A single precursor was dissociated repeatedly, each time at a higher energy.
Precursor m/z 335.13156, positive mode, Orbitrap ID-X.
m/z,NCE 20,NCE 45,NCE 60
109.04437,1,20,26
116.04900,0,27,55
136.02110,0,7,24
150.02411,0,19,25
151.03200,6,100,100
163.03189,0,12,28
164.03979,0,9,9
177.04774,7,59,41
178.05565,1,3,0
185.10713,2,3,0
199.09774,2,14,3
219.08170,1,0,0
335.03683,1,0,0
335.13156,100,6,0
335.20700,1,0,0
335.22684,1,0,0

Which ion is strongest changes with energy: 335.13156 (C19H19N4S+) at the low end, 151.03200 (C7H7N2S+) at the high end.
1. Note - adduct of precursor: [M+H]+
2. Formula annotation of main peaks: 177.04774 C9H9N2S+, 163.03189 C8H7N2S+, 151.03200 C7H7N2S+, 150.02411 C7H6N2S+, 136.02110 C7H6NS+, 116.04900 C8H6N+
3. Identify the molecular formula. C19H18N4S
4. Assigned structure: N#Cc1ccc(CN2CCN(c3nc4ccccc4s3)CC2)cc1
